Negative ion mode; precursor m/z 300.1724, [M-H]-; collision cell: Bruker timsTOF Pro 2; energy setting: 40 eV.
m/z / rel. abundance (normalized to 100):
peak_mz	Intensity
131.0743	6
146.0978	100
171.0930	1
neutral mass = 301.1790
fragments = 146.0978 C10H12N-, 131.0743 C9H9N-
formula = C17H23N3O2
smiles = CC1NC(=O)CCC1NC(=O)c1cc(C2CC2)[nH]c1C1CC1
